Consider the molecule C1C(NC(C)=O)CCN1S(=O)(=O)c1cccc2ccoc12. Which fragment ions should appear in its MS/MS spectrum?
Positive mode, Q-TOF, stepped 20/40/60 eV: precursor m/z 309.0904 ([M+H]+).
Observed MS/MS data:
tall (30-100%): m/z 89.039 [C7H5+] / 117.034 [C8H5O+] / 180.996 [C8H5O3S+] / 267.080 [C12H15N2O3S+] / 309.090 [C14H17N2O4S+]
medium (5-30%): m/z 68.049 [C4H6N+] / 250.053 [C12H12NO3S+]
